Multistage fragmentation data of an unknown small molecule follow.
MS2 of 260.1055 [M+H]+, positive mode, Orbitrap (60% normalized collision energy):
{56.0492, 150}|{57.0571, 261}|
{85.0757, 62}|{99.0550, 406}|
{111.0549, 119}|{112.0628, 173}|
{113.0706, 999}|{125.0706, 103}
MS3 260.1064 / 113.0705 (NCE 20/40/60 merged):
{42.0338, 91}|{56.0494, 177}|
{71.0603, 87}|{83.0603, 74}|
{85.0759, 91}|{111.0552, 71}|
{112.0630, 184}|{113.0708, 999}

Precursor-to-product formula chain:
C10H18N3O3S+, minus C5H9NO2S gives C5H9N2O+
Identify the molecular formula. C10H17N3O3S. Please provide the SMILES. CN1CC2CN(S(=O)(=O)C3CC3)CCN2C1=O.
